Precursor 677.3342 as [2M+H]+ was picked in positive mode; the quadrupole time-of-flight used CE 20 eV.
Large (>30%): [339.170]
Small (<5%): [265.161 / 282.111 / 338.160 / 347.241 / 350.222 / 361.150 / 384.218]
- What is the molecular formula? C20H22N2O3
- Any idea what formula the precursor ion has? C40H45N4O6+
- Equivalents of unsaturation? 11
- Output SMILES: COc1ccc(CC(=O)N2CC(C)NC(=O)c3ccccc32)c(C)c1
